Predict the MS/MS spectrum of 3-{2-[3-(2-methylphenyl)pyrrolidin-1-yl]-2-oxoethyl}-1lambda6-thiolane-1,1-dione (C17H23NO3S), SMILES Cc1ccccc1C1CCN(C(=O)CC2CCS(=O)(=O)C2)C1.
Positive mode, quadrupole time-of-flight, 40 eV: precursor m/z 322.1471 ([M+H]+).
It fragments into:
• '96.0446','3'
• '105.0704','2'
• '119.0497','3'
• '133.0322','7'
• '145.1022','14'
• '161.0271','5'
• '162.1285','5'
• '228.1388','100'
• '256.1704','4'
CCS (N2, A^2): 178.1
